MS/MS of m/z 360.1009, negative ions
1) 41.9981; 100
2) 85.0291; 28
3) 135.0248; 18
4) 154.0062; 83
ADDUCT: [M-H]-
CANDIDATE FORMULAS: C19H20ClNO4 (+0.3 ppm), C14H17F2N3O6 (-1.0 ppm), C18H12FN7O (-1.6 ppm), C21H11N7 (+1.6 ppm), C13H21ClN5O3P (+3.1 ppm); 46 CHNOPSFCl formulas within 5 ppm
FORMULA: C19H20ClNO4
DIAGNOSTIC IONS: 41.9981 = cyanate
SMILES: CC(C)(Oc1ccc(CCNC(=O)c2ccc(Cl)cc2)cc1)C(=O)O
NAME: bezafibrate
INSTRUMENT: Orbitrap ID-X
COLLISION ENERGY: NCE 60
